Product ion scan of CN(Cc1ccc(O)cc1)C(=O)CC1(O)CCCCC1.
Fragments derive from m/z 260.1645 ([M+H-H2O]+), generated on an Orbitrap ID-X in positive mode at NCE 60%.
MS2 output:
picco 107.0488 int. 100
picco 81.0696 int. 9
picco 58.0285 int. 9
picco 95.0488 int. 8
picco 55.0540 int. 8
picco 79.0539 int. 5
picco 95.0852 int. 3
